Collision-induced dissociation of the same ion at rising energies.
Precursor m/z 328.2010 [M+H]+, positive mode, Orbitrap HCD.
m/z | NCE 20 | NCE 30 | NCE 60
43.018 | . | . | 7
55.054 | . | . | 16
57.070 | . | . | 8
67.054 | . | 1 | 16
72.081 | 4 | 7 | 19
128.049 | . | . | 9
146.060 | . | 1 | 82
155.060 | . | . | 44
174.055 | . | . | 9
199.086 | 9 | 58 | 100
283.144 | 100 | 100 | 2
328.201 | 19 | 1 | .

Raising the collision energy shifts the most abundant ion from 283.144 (C17H19N2O2+) to 199.086 (C12H11N2O+).
FRAGMENTS: 283.144 C17H19N2O2+, 199.086 C12H11N2O+, 155.060 C10H7N2+, 72.081 C4H10N+, 67.054 C5H7+, 55.054 C4H7+
FORMULA: C19H25N3O2
NAME: N-[2-(dimethylamino)ethyl]-N-(oxan-4-yl)quinoline-2-carboxamide
SMILES: N(CCN(C)C)(C(=O)c1ccc2ccccc2n1)C1CCOCC1
